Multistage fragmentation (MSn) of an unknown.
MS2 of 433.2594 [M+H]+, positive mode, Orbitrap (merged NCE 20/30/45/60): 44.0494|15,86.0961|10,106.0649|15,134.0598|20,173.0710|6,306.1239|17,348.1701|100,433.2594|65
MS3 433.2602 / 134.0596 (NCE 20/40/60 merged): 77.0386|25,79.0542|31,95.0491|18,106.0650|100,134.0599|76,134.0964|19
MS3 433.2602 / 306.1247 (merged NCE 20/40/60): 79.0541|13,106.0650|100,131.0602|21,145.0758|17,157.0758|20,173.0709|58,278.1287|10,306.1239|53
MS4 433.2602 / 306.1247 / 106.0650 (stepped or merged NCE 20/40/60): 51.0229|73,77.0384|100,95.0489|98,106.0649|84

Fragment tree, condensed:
C26H33N4O2+, minus C18H25N3O gives C8H8NO+
C26H33N4O2+, minus C8H17N gives C18H16N3O2+, minus C11H8N2O2 gives C7H8N+
FORMULA	C26H32N4O2
SMILES	C1(=O)CC(c2nc3ccccc3n2CC(=O)N(c2ccccc2)C(C)C)CN1CCCC
